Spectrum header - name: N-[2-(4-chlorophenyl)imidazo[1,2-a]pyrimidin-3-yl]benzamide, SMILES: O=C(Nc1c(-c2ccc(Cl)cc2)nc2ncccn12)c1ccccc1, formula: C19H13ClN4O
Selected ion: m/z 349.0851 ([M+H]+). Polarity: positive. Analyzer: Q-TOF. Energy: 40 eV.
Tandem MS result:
349.0864:6[C19H14ClN4O+] 244.0518:35 218.0488:3 165.0226:3 105.0343:100[C7H5O+] 80.0375:5 77.0394:24[C6H5+]
CCS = 183.3
